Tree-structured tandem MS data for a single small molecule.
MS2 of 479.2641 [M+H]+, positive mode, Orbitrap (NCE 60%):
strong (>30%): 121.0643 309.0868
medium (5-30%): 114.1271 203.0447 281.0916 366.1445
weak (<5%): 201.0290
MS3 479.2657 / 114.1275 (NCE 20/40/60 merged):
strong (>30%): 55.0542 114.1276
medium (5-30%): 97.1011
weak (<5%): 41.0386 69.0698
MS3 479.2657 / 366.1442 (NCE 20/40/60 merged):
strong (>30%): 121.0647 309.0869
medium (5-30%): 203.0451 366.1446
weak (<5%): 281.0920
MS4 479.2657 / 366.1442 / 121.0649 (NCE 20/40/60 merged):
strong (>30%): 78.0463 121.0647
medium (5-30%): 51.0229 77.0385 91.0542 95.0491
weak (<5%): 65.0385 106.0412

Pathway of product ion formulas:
C27H35N4O4+, minus C20H19N3O4 gives C7H16N+
C27H35N4O4+, minus C7H15N gives C20H20N3O4+, minus C12H11N3O3 gives C8H9O+
Identify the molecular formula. C27H34N4O4. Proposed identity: N-(3-(2-ethylpiperidin-1-yl)propyl)-3-(4-methoxybenzyl)-2,4-dioxo-1,2,3,4-tetrahydroquinazoline-7-carboxamide. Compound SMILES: CCC1CCCCN1CCCNC(=O)c1ccc2c(=O)n(Cc3ccc(OC)cc3)c(=O)[nH]c2c1.
